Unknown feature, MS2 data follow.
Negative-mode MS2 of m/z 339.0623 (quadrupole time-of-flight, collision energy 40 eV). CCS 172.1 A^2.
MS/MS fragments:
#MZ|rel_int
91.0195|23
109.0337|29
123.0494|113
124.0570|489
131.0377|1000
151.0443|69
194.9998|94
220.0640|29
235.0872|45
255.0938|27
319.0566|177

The [M-H]- assignment implies a neutral mass of 339.0623 + 1.0073 = 340.0696 Da.
Accurate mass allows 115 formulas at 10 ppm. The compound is C15H14F2N2O3S (+0.8 ppm, 9 rings plus double bonds).
Product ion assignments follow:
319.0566 C15H12FN2O3S-, loss of hydrogen fluoride (FH)
131.0377 C8H5NO-, loss of C7H8F2NO2S
124.0570 C7H7FN-, loss of C8H6FNO3S
Substructures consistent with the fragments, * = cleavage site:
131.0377 *c1ccc(*)c(NC(C)=O)c1
124.0570 *Nc1cc(C)ccc1F
Structure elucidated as CC(=O)Nc1cc(S(=O)(=O)Nc2cc(C)ccc2F)ccc1F; its formula is C15H14F2N2O3S.
